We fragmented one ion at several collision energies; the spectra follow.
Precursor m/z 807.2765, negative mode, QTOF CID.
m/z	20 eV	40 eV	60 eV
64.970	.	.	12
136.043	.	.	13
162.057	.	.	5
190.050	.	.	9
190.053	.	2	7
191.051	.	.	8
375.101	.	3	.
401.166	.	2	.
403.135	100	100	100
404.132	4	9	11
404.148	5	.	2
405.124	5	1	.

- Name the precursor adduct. [2M-H]-
- From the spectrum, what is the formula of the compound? C20H24N2O5S
- Proposed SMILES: CCN(CC)S(=O)(=O)c1cccc(C(=O)NCc2ccc(C(=O)OC)cc2)c1
